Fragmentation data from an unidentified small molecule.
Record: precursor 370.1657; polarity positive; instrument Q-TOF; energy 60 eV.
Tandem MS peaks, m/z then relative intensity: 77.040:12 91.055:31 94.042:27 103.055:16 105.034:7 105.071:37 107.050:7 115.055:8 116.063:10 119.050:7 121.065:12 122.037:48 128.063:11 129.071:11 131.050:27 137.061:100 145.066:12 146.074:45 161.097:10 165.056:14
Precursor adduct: [M+H]+. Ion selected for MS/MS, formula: C21H24NO5+. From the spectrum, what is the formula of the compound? C21H23NO5. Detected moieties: carboxylic acid, amide, methoxy, benzene ring. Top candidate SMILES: COc1cc(C2(C(=O)NCc3ccc(C(=O)O)c(OC)c3)CC2)ccc1C.
